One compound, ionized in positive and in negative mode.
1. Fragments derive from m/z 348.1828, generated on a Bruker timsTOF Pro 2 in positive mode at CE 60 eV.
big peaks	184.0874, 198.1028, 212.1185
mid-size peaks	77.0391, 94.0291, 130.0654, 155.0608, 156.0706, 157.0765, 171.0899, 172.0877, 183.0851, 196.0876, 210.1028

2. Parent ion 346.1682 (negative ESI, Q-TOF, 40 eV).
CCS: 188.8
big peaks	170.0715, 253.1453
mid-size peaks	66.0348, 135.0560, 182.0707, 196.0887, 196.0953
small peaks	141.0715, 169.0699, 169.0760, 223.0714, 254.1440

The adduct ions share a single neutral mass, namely 347.1755 from 348.1828 as [M+H]+; 347.1755 from 346.1682 as [M-H]-.
- Neutral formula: C20H21N5O
- Formula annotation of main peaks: from the [M+H]+ precursor, 212.1185 C13H14N3+; 198.1028 C12H12N3+; 184.0874 C11H10N3+; 157.0765 C10H9N2+; 155.0608 C10H7N2+
- Proposed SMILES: O=C(c1ccc[nH]1)N1CCCN(c2ccc(-c3ccccc3)nn2)CC1
